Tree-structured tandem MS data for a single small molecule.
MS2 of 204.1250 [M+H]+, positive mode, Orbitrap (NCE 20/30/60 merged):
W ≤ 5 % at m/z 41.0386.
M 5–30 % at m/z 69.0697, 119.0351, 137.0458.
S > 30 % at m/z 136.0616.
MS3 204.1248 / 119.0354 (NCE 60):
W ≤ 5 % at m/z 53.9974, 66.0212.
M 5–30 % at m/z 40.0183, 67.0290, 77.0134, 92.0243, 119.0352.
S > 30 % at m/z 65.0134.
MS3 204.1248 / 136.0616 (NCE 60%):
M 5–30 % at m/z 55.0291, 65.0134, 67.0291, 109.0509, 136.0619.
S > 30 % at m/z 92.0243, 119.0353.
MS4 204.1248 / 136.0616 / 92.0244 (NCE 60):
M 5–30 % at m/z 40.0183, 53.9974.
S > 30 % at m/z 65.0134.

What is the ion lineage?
C10H14N5+, minus C5H11N gives C5H3N4+
C10H14N5+, minus C5H8 gives C5H6N5+, minus CH4N2 gives C4H2N3+
formula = C10H13N5
class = Imidazopyrimidines / Purines and purine derivatives
np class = Alkaloids > Pseudoalkaloids
smiles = CC(C)=CCn1cnc(N)c2ncnc1-2
name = Triacanthine
